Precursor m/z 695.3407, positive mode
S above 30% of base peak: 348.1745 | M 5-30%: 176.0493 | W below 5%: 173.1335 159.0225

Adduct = [2M+H]+
Neutral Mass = 347.1667
Formula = C18H25N3O2S
Precursor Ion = C36H51N6O4S2+
Smiles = Cc1nc(S(=O)(=O)NCC2(c3ccccc3)CCCCC2)cn1C
Name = 1,2-dimethyl-N-[(1-phenylcyclohexyl)methyl]-1H-imidazole-4-sulfonamide
Instrument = Bruker timsTOF Pro 2
Collision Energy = 40 eV
Ccs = 254.8
